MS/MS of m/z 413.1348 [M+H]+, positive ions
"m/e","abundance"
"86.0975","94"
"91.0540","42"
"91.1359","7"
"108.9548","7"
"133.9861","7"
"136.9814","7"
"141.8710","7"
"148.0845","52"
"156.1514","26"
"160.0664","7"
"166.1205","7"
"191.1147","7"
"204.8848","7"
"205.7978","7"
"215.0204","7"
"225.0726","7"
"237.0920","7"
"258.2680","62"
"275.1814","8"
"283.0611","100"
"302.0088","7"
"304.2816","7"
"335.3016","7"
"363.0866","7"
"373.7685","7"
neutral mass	412.1257
formula	C22H21FN2O3S
smiles	COCc1c(C(=O)N2CCNC(=O)C2c2ccccc2C)sc2cccc(F)c12
name	4-[4-fluoro-3-(methoxymethyl)-1-benzothiophene-2-carbonyl]-3-(2-methylphenyl)piperazin-2-one
instrument	Bruker timsTOF Pro 2
collision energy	stepped 20/40/60 eV
ccs	279.1
